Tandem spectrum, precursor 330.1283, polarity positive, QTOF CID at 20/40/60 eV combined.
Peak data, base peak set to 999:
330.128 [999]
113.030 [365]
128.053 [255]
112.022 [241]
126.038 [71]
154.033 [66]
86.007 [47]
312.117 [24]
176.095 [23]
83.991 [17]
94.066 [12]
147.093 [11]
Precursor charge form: [M+H]+. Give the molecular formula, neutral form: C17H19N3O2S. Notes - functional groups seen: amide, lactam, benzene ring, thiazole. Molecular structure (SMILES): CC(C)c1ncc(C(=O)Nc2ccc3c(c2)CCCC(=O)N3)s1.
